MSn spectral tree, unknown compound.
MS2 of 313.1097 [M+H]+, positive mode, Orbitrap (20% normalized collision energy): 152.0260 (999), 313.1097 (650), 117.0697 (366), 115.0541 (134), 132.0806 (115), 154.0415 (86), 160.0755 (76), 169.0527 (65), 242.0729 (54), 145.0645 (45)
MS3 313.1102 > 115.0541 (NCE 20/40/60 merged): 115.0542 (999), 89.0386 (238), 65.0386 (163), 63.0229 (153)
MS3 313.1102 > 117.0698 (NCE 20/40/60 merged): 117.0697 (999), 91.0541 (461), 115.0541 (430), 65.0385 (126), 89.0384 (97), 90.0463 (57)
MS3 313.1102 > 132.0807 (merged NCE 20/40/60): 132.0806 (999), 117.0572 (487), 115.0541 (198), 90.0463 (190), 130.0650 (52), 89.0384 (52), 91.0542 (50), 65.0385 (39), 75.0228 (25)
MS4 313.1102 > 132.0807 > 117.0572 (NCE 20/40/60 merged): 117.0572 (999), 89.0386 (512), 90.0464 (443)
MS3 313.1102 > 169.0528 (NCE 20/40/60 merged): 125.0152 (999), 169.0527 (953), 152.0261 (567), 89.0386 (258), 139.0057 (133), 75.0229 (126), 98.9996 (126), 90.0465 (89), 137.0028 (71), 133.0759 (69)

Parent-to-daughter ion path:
C18H18ClN2O+ -(C9H11ClN2O)-> C9H7+
C18H18ClN2O+ -(C9H9ClN2O)-> C9H9+
C18H18ClN2O+ -(C9H8ClNO)-> C9H10N+ -(CH3)-> C8H7N+
C18H18ClN2O+ -(C10H8O)-> C8H10ClN2+
1. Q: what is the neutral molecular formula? C18H17ClN2O
2. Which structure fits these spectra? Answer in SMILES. CC(=NNC(=O)C1CC1c1ccccc1)c1ccccc1Cl
3. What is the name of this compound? N'-[(1E)-1-(2-chlorophenyl)ethylidene]-2-phenylcyclopropanecarbohydrazide
